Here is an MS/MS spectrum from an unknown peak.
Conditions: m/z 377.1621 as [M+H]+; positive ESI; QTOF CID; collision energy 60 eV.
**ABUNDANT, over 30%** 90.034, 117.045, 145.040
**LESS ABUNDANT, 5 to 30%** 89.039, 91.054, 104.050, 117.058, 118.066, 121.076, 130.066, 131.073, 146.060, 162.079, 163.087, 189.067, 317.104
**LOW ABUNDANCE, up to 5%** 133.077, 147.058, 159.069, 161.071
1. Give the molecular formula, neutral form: C21H20N4O3
2. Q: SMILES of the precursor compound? C1CC(=O)N(CCC)c2ccc(NC(=O)c3n[nH]c4ccccc4c3=O)cc21
3. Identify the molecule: 4-oxo-N-(2-oxo-1-propyl-1,2,3,4-tetrahydroquinolin-6-yl)-1,4-dihydrocinnoline-3-carboxamide
